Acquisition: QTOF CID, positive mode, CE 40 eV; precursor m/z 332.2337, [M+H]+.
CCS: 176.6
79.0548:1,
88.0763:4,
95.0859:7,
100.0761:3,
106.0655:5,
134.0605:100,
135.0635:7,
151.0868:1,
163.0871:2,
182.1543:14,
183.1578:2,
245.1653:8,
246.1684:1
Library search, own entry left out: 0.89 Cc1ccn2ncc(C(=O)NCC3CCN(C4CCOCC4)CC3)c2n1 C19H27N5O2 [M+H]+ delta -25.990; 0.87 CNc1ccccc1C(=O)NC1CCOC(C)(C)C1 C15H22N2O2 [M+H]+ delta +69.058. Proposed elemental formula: C19H29N3O2. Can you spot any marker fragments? 100.0761 = methylene-morpholinium. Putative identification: 3-[({[1-(morpholin-4-yl)cyclohexyl]methyl}amino)methyl]benzamide. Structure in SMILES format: NC(=O)c1cccc(CNCC2(N3CCOCC3)CCCCC2)c1.
